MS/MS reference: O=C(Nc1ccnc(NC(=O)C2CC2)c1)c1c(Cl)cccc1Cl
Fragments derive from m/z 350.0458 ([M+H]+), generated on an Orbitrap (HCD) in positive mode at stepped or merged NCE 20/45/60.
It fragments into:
mz,intensity
350.046,999
172.956,926
111.055,679
282.019,488
69.033,115
283.003,109
161.071,53
332.035,51
